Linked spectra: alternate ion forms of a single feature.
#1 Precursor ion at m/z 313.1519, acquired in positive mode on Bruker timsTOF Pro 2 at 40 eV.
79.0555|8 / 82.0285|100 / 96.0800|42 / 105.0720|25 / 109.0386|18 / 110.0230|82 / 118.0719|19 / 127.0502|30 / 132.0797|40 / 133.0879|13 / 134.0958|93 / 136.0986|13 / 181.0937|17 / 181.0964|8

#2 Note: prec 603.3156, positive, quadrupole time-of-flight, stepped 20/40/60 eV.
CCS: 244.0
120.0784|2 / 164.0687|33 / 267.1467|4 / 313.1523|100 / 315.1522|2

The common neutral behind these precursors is 290.1627 from 313.1519 as [M+Na]+, 290.1632 from 603.3156 as [2M+Na]+.
Formula	C16H22N2O3
Fragments	from the [2M+Na]+ precursor, 313.1523 C16H22N2NaO3+; 267.1467 C15H20N2NaO+; 164.0687 C7H11NNaO2+
Smiles	CCN(C(=O)CN1CCCCC1C(=O)O)c1ccccc1
Name	1-{[ethyl(phenyl)carbamoyl]methyl}piperidine-2-carboxylic acid
